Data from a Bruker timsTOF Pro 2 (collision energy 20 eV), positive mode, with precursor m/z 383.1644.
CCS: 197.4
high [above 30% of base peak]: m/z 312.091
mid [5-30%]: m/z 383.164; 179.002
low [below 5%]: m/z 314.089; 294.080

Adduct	[M+H]+
Candidate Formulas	C21H23ClN4O (+2.8 ppm), C16H23FN6O2S (-4.2 ppm), C19H27FN2OS2 (+5.9 ppm), C14H19F5N6O (+8.0 ppm), C15H28Cl2N4O3 (+8.6 ppm); 101 CHNOPSFCl formulas within 10 ppm
Formula	C21H23ClN4O
Smiles	Cc1ccc(C(CNC(=O)c2cc3cc(Cl)ccn3n2)N2CCCC2)cc1
